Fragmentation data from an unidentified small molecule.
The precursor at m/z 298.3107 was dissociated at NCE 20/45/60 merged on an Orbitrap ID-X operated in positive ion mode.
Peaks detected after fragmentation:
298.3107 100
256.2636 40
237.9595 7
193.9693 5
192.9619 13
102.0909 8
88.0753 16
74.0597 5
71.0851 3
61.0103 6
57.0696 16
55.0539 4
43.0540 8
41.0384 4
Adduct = [M+H]+
Neutral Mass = 297.3032
Neutral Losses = C3H6 (propene) to 256.2636
Formula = C19H39NO
Smiles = CCCCCCCCCCCCCCCC(=O)NC(C)C
Name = Palmitoylisopropylamide
